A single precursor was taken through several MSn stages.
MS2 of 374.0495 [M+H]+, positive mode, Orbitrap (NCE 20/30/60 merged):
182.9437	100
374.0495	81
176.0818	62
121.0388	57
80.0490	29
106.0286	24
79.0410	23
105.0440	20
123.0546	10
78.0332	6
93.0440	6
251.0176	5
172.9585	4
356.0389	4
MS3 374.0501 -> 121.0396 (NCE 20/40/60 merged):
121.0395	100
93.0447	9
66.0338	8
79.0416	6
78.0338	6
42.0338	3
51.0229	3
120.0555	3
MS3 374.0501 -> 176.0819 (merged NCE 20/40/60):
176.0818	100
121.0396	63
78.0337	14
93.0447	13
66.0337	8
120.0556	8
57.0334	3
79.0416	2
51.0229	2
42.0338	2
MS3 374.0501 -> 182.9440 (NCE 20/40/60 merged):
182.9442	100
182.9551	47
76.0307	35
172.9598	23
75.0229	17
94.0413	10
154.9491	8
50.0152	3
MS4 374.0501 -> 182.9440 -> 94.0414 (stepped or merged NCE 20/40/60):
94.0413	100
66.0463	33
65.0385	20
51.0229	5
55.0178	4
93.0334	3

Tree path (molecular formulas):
C17H17BrN3O2+ -(C11H12BrNO)-> C6H5N2O+
C17H17BrN3O2+ -(C8H7BrO)-> C9H10N3O+
C17H17BrN3O2+ -(C10H13N3O)-> C7H4BrO+
formula	C17H16BrN3O2
smiles	CCC1=NN(C(=O)c2ccncc2)C(O)(c2ccc(Br)cc2)C1
